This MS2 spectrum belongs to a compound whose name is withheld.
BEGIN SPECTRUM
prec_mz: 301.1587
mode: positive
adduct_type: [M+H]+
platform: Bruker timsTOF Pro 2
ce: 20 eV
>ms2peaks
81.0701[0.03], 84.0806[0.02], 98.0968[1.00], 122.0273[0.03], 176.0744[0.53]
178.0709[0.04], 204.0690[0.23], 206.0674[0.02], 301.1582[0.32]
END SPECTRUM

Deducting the [M+H]+ adduct from the precursor gives 301.1587 - 1.0073 = 300.1514 Da.
Taking C14H24N2O3S from the 28 candidates at 10 ppm (+2.2 ppm error, RDBE 4).
My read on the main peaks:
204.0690 C8H14NO3S+, loss of C6H11N
176.0744 C7H14NO2S+, loss of C7H11NO
98.0968 C6H12N+, loss of C8H13NO3S
The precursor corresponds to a C14H24N2O3S species with structure CCS(=O)(=O)N1CCCC(C(=O)NC2(C3CC3)CC2)C1.
